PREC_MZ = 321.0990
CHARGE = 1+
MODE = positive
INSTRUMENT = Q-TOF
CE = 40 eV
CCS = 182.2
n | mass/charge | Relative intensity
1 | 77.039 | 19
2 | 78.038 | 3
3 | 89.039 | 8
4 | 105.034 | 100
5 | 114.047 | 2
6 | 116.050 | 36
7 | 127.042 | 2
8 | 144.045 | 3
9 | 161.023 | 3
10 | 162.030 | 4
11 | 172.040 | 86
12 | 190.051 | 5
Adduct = [M+H]+
Candidate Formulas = C17H12N4O3 (+2.4 ppm), C14H19ClF2N2S (-2.6 ppm), C8H22FN4O2PS2 (+3.6 ppm), C9H23Cl2N4O2P (-5.8 ppm), C10H9FN10O2 (+7.3 ppm); 72 CHNOPSFCl formulas within 10 ppm
Formula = C17H12N4O3
Precursor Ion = C17H13N4O3+
Fragments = 162.030 C7H4N3O2+, 144.045 C9H6NO+, 116.050 C8H6N+, 77.039 C6H5+
Diagnostic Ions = 77.039 = phenyl
Name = 2-methoxy-3-[5-(5-phenyl-1,2-oxazol-3-yl)-1,2,4-oxadiazol-3-yl]pyridine
Smiles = COc1ncccc1-c1noc(-c2cc(-c3ccccc3)on2)n1
